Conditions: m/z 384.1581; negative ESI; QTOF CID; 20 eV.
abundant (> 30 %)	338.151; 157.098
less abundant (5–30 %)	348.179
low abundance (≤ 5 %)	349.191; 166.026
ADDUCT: [M+HCOO]-
FORMULA: C16H22FN3O4
NEUTRAL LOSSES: CH2O2 (formic acid from the adduct) to 338.151
SMILES: O=C(NCc1c(F)cccc1OC)N1CC(O)C(CC(=O)NC)C1
